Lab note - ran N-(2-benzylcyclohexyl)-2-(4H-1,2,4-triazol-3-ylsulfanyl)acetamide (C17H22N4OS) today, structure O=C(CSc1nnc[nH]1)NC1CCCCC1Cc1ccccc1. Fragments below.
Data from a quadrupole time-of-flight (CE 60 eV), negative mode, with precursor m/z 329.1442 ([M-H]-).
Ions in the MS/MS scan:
70.9838:22[C2HNS-] 84.9860:3[C2HN2S-] 98.9897:100[C4H3OS-] 99.9971:45[C2H2N3S-] 111.9982:16[C3H2N3S-] 112.9805:2 114.0144:4[C3H4N3S-] 139.9930:3[C4H2N3OS-]
Ion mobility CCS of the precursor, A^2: 179.1
